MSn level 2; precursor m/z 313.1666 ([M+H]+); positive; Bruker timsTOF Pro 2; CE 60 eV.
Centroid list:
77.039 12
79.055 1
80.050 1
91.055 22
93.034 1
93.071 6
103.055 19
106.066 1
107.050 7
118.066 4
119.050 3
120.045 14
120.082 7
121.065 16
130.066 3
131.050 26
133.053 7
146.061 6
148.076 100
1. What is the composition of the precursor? C17H21N4O2+
2. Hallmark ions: 91.055 = benzyl/tropylium, 77.039 = phenyl
3. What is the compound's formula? C17H20N4O2
4. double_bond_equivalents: 10
5. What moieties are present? amide, secondary amine, benzene ring, pyrazole
6. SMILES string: O=C(Nc1cnn(CC2CC2)c1)C1NCCOc2ccccc21
7. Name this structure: N-[1-(cyclopropylmethyl)-1H-pyrazol-4-yl]-2,3,4,5-tetrahydro-1,4-benzoxazepine-5-carboxamide
